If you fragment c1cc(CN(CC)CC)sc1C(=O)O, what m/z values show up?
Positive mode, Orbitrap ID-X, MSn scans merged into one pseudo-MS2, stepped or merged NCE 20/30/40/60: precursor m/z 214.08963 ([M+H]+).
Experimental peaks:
major [30-100%]: 113.00563 [C5H5OS+]	141.00042 [C6H5O2S+] | moderate [5-30%]: 44.97939	53.03860 [C4H5+]	68.97933	85.01068 [C4H5S+]	97.01066 [C5H5S+] | minor [0-5%]: 214.08989 [C10H16NO2S+]
